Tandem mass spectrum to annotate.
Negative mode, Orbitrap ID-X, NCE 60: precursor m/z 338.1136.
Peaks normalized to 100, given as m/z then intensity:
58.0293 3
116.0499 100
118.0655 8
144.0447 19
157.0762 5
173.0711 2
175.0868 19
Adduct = [M-H]-
Precursor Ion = C18H16N3O4-
Formula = C18H17N3O4
Groups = amide, urea, benzene ring
Smiles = CNC(=O)C1Cc2ccccc2N1C(=O)Nc1ccc2c(c1)OCO2
